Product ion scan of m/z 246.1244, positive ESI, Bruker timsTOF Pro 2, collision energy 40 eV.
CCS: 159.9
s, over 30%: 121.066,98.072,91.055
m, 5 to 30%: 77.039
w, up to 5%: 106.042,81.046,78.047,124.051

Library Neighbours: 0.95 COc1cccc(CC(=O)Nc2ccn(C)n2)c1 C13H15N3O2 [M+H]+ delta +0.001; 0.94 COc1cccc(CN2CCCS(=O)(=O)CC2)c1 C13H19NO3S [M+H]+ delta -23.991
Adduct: [M+H]+
Candidate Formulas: C5H17ClFN7O (+1.7 ppm), C13H15N3O2 (+2.8 ppm), C11H20NO3P (-3.9 ppm), C8H16ClN7 (+6.3 ppm); 10 CHNOPSFCl formulas within 10 ppm
Formula: C13H15N3O2
Fragments: 121.066 C8H9O+; 106.042 C5H4N3+; 98.072 C4H8N3+; 91.055 C7H7+; 81.046 C4H5N2+; 78.047 C6H6+; 77.039 C6H5+
Groups: amide; methoxy; benzene ring; pyrazole
Name: 2-(3-methoxyphenyl)-N-(3-methyl-1H-pyrazol-5-yl)acetamide
Smiles: COc1cccc(CC(=O)Nc2cc(C)n[nH]2)c1
